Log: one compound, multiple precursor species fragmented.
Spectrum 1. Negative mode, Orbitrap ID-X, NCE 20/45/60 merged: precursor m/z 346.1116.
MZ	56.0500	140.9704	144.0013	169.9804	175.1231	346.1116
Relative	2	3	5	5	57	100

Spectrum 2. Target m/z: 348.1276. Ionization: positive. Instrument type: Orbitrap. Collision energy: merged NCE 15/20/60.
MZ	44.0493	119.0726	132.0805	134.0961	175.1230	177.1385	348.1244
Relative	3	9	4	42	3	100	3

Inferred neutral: 347.1189 from 346.1116 as [M-H]-, 347.1203 from 348.1276 as [M+H]+
{"formula": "C18H19ClFN3O", "fragments": "from the [M+H]+ precursor, 177.1385 C11H17N2+; 175.1230 C11H15N2+; 134.0961 C9H12N+; 132.0805 C9H10N+; 119.0726 C8H9N+", "smiles": "Cc1ccccc1N1CCN(C(=O)Nc2ccc(F)c(Cl)c2)CC1", "name": "N-(3-chloro-4-fluorophenyl)-4-(2-methylphenyl)-1-piperazinecarboxamide"}
